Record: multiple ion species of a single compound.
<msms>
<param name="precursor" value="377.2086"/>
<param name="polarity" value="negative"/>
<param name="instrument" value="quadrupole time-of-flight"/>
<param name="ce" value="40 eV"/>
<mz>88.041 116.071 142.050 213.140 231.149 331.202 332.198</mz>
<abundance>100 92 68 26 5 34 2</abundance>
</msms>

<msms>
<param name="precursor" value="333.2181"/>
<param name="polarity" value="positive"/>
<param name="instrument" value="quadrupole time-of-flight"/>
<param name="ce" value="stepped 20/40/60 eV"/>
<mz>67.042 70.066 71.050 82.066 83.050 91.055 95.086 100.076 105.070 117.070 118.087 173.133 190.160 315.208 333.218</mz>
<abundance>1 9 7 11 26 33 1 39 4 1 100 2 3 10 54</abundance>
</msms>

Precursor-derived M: 332.2104 from 377.2086 as [M+HCOO]-; 332.2108 from 333.2181 as [M+H]+.
formula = C19H28N2O3
fragments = from the [M+H]+ precursor, 118.087 C5H12NO2+; 100.076 C5H10NO+; 91.055 C7H7+; 83.050 C5H7O+; 82.066 C5H8N+
name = 1-[(1-benzylcyclopentyl)methyl]-3-[(3-hydroxyoxolan-3-yl)methyl]urea
smiles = O=C(NCC1(O)CCOC1)NCC1(Cc2ccccc2)CCCC1
